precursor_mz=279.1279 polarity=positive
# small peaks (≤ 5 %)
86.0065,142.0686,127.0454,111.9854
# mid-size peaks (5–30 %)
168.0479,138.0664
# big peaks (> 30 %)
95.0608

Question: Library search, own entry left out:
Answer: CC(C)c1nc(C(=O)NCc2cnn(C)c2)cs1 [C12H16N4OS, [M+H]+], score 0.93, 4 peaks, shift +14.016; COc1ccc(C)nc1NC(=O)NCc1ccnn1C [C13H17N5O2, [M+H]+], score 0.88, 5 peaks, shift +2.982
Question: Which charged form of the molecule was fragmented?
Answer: [M+H]+
Question: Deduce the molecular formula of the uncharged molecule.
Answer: C13H18N4OS
Question: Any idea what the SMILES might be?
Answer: C(NC(=O)c1csc(C(C)(C)C)n1)c1ccnn1C
Question: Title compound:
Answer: 2-tert-butyl-N-[(1-methyl-1H-pyrazol-5-yl)methyl]-1,3-thiazole-4-carboxamide
Question: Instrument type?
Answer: Bruker timsTOF Pro 2
Question: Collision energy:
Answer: 40 eV
Question: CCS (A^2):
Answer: 174.1
